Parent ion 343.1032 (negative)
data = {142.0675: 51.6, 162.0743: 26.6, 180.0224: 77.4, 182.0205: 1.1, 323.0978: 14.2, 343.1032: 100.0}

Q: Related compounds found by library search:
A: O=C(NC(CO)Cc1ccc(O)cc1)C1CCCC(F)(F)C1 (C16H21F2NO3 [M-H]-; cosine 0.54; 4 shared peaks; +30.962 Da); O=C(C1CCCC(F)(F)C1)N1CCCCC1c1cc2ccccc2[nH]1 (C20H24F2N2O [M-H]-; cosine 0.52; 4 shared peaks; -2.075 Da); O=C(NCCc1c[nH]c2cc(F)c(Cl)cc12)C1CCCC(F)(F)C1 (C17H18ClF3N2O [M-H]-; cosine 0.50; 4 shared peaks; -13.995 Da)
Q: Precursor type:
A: [M-H]-
Q: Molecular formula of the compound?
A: C16H19ClF2N2O2
Q: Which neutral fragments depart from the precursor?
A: FH (hydrogen fluoride) to 323.0978
Q: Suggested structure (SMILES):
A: NC(=O)CC(NC(=O)C1CCC(F)(F)CC1)c1cccc(Cl)c1
Q: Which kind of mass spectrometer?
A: Bruker timsTOF Pro 2
Q: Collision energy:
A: stepped 20/40/60 eV
Q: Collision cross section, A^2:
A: 178.8
